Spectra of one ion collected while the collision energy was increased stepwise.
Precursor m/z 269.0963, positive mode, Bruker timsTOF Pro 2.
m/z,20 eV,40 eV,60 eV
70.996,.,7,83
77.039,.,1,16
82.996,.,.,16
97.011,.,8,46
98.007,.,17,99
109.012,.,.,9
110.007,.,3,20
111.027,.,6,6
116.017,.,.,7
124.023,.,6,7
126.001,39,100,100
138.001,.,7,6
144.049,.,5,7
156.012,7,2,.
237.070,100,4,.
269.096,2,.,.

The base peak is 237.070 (C11H13N2O2S+) when the collision energy is low and 126.001 (C5H4NOS+) when it is high.
Question: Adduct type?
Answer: [M+H]+
Question: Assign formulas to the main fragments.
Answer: 237.070 C11H13N2O2S+, 126.001 C5H4NOS+, 110.007 C5H4NS+, 98.007 C4H4NS+, 82.996 C4H3S+, 77.039 C6H5+
Question: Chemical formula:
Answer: C12H16N2O3S
Question: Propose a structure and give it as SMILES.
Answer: COCc1ncsc1C(=O)N1CCOCC12CC2
